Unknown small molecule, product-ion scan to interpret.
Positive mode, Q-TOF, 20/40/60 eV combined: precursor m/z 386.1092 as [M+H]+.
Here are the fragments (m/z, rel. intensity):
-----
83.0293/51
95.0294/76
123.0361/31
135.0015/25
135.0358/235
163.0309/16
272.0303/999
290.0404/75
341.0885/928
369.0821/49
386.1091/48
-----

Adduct [M+H]+ -> M = 386.1092 - 1.0073 = 385.1019 Da
Entry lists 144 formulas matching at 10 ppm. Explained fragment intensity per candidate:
C15H17F2N5O3S -0.2 ppm, 100%
C16H21FN3O3PS -1.6 ppm, 100%
C18H16FN5O2S +2.7 ppm, 100%
Coverage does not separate C18H16FN5O2S from C15H17F2N5O3S; the formula is C18H16FN5O2S (+2.7 ppm, RDBE 13).
Interpretation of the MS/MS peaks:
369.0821 C18H14FN4O2S+, loss of ammonia (H3N)
341.0885 C17H14FN4OS+, loss of formamide (or NH3 + CO) (CH3NO)
272.0303 C13H7FN3OS+, loss of C5H10N2O
95.0294 C6H4F+, loss of C12H13N5O2S
Give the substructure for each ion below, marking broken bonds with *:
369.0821 *C(=O)C1CCCN1C(=O)c1nc(-c2cccs2)n(-c2ccc(F)cc2)n1
341.0885 *C1CCCN1C(=O)c1nc(-c2cccs2)n(-c2ccc(F)cc2)n1
272.0303 *C(=O)c1nc(-c2cccs2)n(-c2ccc(F)cc2)n1
95.0294 *c1ccc(F)cc1
Taken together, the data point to NC(=O)C1CCCN1C(=O)c1nc(-c2cccs2)n(-c2ccc(F)cc2)n1 (C18H16FN5O2S).
